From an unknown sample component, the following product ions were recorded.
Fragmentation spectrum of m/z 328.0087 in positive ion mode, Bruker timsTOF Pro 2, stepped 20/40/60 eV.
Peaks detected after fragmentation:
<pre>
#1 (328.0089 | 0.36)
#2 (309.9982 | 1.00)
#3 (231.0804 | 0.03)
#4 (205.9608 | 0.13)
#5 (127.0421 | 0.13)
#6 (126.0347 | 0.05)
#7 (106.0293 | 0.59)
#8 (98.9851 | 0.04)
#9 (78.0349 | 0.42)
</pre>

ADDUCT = [M+H]+
PRECURSOR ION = C15H11BrN3O+
FORMULA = C15H10BrN3O
GROUPS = amide, benzene ring, pyridine, aryl bromide
SMILES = O=C(Nc1ccc(Br)c2cccnc12)c1cccnc1
